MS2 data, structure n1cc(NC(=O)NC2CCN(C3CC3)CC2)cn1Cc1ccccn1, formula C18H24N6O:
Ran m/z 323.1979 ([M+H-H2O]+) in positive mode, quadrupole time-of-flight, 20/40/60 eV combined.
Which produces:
strong (>30%): 123.092 [C7H11N2+] 323.199 [C18H23N6+] 188.120
medium (5-30%): 162.103 [C9H12N3+] 178.133
weak (<5%): 119.061 [C7H7N2+] 192.149 122.082 [C7H10N2+] 95.059 [C5H7N2+]
